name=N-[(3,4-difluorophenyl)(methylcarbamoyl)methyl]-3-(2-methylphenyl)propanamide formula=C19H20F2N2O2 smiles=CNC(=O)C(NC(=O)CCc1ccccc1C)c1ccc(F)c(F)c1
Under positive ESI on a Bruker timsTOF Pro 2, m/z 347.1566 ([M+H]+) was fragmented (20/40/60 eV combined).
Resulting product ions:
s over 30%:
142.047 [C7H6F2N+],156.063 [C8H8F2N+]
m 5 to 30%:
91.055 [C7H7+],105.070 [C8H9+],115.036 [C6H5F2+],119.086 [C9H11+],184.058 [C9H8F2NO+],201.084 [C9H11F2N2O+],288.120 [C17H16F2NO+]
w up to 5%:
77.039 [C6H5+],79.054 [C6H7+],103.055 [C8H7+],117.070 [C9H9+],316.115 [C18H16F2NO2+]
CCS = 173.3
